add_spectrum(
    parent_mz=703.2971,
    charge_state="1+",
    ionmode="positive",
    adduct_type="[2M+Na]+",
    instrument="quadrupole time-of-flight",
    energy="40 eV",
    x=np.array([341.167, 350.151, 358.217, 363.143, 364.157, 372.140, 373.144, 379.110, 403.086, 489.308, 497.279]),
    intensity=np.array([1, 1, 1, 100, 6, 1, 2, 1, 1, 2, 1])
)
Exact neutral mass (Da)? 340.1535
Which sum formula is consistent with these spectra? C18H20N4O3
What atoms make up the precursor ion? C36H40N8NaO6+
